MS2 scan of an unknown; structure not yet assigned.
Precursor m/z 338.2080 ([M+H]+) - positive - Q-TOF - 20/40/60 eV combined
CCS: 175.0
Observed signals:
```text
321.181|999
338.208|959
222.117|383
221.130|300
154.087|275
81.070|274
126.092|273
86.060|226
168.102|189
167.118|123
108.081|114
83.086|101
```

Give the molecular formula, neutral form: C17H27N3O4. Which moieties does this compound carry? amide, alcohol. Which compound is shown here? N1-[(1-cyclobutanecarbonyl-3-hydroxyazetidin-3-yl)methyl]cyclohexane-1,3-dicarboxamide. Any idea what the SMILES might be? NC(=O)C1CCCC(C(=O)NCC2(O)CN(C(=O)C3CCC3)C2)C1.
